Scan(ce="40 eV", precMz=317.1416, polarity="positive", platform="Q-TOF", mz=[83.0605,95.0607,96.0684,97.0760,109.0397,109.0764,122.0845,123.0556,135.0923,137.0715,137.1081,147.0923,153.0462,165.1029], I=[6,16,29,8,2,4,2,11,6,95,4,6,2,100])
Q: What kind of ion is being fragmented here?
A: [M+H]+
Q: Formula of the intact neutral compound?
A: C16H17FN4O2
Q: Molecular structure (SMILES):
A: C1COC(c2nccn2C)C(Nc2nc3cc(F)ccc3o2)C1
